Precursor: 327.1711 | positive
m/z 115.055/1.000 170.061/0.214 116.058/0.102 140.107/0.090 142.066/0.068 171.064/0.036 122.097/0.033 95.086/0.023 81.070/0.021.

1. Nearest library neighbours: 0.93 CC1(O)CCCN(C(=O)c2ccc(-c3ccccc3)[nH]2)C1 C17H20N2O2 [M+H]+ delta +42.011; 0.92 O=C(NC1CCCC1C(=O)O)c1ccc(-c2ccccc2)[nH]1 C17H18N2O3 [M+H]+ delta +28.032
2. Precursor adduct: [M+H]+
3. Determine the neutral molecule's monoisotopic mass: 326.1630
4. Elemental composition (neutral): C19H22N2O3
5. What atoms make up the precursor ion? C19H23N2O3+
6. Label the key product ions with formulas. 170.061 C11H8NO+, 142.066 C10H8N+, 140.107 C8H14NO+, 122.097 C8H12N+
7. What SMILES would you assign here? c1cc(C(=O)N2CCCCC2CCC(=O)O)[nH]c1-c1ccccc1
8. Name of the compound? 3-[1-(5-phenyl-1H-pyrrole-2-carbonyl)piperidin-2-yl]propanoic acid
9. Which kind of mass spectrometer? Bruker timsTOF Pro 2
10. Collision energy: 60 eV
11. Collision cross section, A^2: 180.8
